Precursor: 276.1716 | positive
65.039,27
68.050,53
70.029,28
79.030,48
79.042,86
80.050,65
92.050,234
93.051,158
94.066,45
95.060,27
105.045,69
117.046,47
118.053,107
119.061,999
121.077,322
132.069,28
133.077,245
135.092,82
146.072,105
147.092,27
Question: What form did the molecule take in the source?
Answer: [M+H]+
Question: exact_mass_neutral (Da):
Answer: 275.1634
Question: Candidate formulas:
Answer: C8H21N9S (+0.9 ppm), C15H21N3O2 (+3.4 ppm), C10H22ClN7 (+6.5 ppm), C10H21F4N3O (+8.2 ppm); 10 CHNOPSFCl formulas within 10 ppm
Question: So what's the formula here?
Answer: C15H21N3O2
Question: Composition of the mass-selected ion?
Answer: C15H22N3O2+
Question: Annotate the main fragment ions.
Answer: 146.072 C8H8N3+, 121.077 C7H9N2+, 119.061 C7H7N2+, 118.053 C7H6N2+, 105.045 C6H5N2+, 92.050 C6H6N+, 80.050 C5H6N+, 79.042 C5H5N+
Question: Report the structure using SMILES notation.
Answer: CCC1(C)COCCN1C(=O)c1ccnc(C2CC2)n1
Question: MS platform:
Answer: Bruker timsTOF Pro 2
Question: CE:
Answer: 60 eV
Question: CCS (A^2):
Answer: 170.3
